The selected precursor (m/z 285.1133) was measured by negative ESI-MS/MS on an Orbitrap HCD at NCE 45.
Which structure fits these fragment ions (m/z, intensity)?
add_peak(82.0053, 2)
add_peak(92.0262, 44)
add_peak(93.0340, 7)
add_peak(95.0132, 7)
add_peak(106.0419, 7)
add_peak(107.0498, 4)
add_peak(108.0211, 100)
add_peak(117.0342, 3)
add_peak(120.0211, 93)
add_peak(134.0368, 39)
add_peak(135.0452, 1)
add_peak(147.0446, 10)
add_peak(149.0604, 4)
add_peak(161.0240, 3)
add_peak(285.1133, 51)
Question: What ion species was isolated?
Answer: [M-H]-
Question: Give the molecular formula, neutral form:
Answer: C17H18O4
Question: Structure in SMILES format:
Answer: c1(C(=O)CCc2c(OC)cccc2OC)ccc(O)cc1
Question: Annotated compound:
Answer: Cochinchinenin A
